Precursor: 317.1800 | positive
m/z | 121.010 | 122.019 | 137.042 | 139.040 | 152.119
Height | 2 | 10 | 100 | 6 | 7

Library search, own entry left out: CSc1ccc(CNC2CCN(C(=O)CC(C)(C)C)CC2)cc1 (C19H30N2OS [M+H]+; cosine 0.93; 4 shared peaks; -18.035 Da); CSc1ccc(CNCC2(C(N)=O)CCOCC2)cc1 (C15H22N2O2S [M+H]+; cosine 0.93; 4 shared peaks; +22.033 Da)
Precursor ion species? [M+H]+
Formulas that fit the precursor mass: C18H30Cl2 (+0.8 ppm), C17H24N4S (+1.8 ppm), C11H26F2N4O2S (-5.5 ppm); 22 CHNOPSFCl formulas within 10 ppm
Top-ranked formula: C17H24N4S
Label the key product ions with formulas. 152.119 C8H14N3+, 137.042 C8H9S+, 122.019 C7H6S+
What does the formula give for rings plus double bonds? 8
Which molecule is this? {[4-(methylsulfanyl)phenyl]methyl}(2-{5H,6H,7H,8H,9H-[1,2,4]triazolo[4,3-a]azepin-3-yl}ethyl)amine
Molecular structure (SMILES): C1CCCc2nnc(CCNCc3ccc(SC)cc3)n2C1
Which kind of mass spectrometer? Bruker timsTOF Pro 2
CE: 40 eV
Collision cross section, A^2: 172.8
